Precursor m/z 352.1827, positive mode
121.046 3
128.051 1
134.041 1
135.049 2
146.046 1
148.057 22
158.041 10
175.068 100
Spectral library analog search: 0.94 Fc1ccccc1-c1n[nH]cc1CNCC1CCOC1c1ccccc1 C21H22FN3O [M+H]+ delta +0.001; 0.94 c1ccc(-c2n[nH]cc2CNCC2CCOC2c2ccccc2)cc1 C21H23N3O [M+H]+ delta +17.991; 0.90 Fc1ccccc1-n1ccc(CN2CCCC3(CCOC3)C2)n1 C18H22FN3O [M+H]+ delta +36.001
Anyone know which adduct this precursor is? [M+H]+
Candidate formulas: C21H22FN3O (+2.1 ppm), C14H30N3O3PS (+2.5 ppm), C13H26FN5O3S (+3.9 ppm); 41 CHNOPSFCl formulas within 10 ppm
Give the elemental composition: C21H22FN3O
Substructures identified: secondary amine; benzene ring; pyrazole; aryl fluoride
Please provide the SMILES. Fc1ccc(-c2n[nH]cc2CNCC2CCOC2c2ccccc2)cc1
Which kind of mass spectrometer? Bruker timsTOF Pro 2
CE: 40 eV
Collision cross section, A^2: 180.8
